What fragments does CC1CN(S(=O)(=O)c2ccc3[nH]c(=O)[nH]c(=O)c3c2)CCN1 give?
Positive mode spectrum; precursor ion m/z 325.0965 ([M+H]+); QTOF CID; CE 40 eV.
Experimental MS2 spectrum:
85.077  1.00
99.093  0.10
161.036  0.14
177.030  0.04
224.997  0.06
Collision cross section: 178.0
